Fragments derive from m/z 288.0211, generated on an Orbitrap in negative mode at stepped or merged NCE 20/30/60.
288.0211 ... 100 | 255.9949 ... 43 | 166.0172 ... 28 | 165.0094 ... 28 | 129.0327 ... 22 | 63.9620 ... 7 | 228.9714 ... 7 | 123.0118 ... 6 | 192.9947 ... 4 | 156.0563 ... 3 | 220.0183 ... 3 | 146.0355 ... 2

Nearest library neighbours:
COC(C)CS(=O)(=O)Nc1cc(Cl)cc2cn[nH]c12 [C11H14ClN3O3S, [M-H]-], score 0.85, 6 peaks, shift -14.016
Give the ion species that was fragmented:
[M-H]-
What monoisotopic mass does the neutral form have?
289.0288
Neutral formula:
C10H12ClN3O3S
Putative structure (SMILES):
COCCS(=O)(=O)Nc1ccc2[nH]ncc2c1Cl
